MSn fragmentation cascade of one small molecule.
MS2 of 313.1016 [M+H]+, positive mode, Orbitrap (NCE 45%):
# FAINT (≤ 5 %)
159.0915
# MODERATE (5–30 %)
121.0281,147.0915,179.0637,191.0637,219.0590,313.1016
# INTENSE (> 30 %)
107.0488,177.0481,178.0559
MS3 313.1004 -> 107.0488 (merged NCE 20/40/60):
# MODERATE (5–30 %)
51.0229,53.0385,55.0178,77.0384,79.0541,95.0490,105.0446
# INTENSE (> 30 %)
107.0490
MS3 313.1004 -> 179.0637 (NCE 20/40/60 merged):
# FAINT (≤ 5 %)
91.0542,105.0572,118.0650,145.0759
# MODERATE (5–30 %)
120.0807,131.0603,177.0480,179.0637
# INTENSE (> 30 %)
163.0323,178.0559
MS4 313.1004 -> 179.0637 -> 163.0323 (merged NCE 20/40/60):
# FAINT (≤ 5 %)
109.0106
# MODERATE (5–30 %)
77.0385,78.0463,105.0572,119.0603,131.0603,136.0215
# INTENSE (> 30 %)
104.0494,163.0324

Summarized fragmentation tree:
C17H17N2O2S+ -(C10H10N2OS)-> C7H7O+
C17H17N2O2S+ -(C8H6O2)-> C9H11N2S+ -(CH4)-> C8H7N2S+
Neutral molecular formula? C17H16N2O2S. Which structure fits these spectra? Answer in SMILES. Cc1cc2nc(SCC(=O)c3ccc(O)cc3)[nH]c2cc1C.
